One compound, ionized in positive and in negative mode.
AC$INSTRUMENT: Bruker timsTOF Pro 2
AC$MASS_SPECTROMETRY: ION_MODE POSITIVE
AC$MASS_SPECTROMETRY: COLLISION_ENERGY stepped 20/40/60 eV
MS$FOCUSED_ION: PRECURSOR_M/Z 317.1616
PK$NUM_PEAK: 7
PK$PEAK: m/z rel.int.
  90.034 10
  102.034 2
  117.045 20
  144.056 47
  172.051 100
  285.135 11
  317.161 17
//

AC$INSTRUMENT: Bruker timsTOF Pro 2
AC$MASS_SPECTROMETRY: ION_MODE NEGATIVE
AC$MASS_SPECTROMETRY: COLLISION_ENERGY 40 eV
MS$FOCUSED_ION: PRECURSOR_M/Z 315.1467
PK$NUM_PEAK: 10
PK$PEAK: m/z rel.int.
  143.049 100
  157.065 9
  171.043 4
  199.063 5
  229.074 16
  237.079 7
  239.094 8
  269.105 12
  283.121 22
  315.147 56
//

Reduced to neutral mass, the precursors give 316.1543 from 317.1616 as [M+H]+, 316.1540 from 315.1467 as [M-H]-.
- So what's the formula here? C16H20N4O3
- Assigned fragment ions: from the [M+H]+ precursor, 285.135 C15H17N4O2+; 172.051 C9H6N3O+; 144.056 C8H6N3+; 90.034 C6H4N+
- Give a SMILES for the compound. COCC1CC(OC)CN1C(=O)c1ccc(-c2ncn[nH]2)cc1
